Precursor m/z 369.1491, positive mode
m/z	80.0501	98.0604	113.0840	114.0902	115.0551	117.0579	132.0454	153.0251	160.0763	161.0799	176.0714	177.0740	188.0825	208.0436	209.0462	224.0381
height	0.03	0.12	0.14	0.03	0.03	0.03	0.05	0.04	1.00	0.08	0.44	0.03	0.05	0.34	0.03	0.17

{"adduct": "[M+H]+", "neutral_mass": "368.1406", "candidate_formulas": "C14H23ClF2N4O3 (-2.3 ppm), C17H24N2O5S (+3.3 ppm), C13H15F3N10 (-4.1 ppm), C10H24F3N4O5P (-4.9 ppm), C17H21FN2O6 (+9.4 ppm); 95 CHNOPSFCl formulas within 10 ppm", "formula": "C17H24N2O5S", "precursor_ion": "C17H25N2O5S+", "groups": "lactam, methoxy, sulfonamide, benzene ring, pyrrolidine", "smiles": "COCC1CC(OC)CN1S(=O)(=O)c1ccc(N2CCCC2=O)cc1", "name": "1-(4-{[(2S,4S)-4-methoxy-2-(methoxymethyl)pyrrolidin-1-yl]sulfonyl}phenyl)pyrrolidin-2-one", "instrument": "Bruker timsTOF Pro 2", "collision_energy": "40 eV", "ccs": "183.5"}
